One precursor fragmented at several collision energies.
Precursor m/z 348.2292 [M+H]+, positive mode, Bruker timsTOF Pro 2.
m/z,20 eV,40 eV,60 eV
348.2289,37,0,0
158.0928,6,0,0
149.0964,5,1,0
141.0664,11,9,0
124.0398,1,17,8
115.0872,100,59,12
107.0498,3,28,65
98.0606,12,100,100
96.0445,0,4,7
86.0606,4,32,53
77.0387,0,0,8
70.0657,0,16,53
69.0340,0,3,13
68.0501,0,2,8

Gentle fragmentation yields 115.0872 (C5H11N2O+) as the main ion, while stronger fragmentation makes 98.0606 (C5H8NO+) the main ion.
FRAGMENTS: 141.0664 C6H9N2O2+; 124.0398 C6H6NO2+; 115.0872 C5H11N2O+; 107.0498 C7H7O+; 98.0606 C5H8NO+; 86.0606 C4H8NO+; 70.0657 C4H8N+; 69.0340 C4H5O+
FORMULA: C19H29N3O3
SMILES: CC(CCc1ccc(OC(C)C)cc1)NC(=O)N1CCC(C(N)=O)C1
NAME: N1-{4-[4-(propan-2-yloxy)phenyl]butan-2-yl}pyrrolidine-1,3-dicarboxamide
